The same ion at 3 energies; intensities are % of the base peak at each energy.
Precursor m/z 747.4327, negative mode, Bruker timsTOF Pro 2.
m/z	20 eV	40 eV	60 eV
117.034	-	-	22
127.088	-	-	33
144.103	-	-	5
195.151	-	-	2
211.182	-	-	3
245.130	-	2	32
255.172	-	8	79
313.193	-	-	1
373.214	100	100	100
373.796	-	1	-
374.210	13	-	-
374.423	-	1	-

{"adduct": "[2M-H]-", "fragments": "373.214 C21H29N2O4-, 255.172 C13H23N2O3-, 245.130 C14H17N2O2-, 127.088 C6H11N2O-, 117.034 C8H5O-", "formula": "C21H30N2O4", "name": "3-ethyl-3-{[1-(2-phenylacetyl)piperidin-3-yl]formamido}pentanoic acid", "smiles": "CCC(CC)(CC(=O)O)NC(=O)C1CCCN(C(=O)Cc2ccccc2)C1"}
